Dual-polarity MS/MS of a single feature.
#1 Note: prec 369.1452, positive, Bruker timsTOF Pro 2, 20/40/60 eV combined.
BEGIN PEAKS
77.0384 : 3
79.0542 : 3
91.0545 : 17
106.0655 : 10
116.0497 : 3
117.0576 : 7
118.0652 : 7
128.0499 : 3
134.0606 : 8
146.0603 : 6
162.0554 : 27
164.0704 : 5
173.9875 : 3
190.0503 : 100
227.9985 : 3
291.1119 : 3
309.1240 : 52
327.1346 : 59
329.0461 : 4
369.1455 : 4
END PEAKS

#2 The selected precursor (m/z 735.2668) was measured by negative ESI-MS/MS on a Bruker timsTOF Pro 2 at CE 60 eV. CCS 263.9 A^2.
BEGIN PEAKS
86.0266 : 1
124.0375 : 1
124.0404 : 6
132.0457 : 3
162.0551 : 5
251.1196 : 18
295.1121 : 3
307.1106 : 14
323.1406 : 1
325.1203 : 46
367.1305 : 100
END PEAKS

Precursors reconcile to 368.1379 from 369.1452 as [M+H]+, 368.1370 from 735.2668 as [2M-H]-.
{"formula": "C20H20N2O5", "fragments": "from the [M+H]+ precursor, 327.1346 C18H19N2O4+; 309.1240 C18H17N2O3+; 190.0503 C10H8NO3+; 162.0554 C9H8NO2+; 91.0545 C7H7+", "smiles": "CC(=O)OCCc1cccc(NC(=O)c2cccc(N3CCOC3=O)c2)c1"}
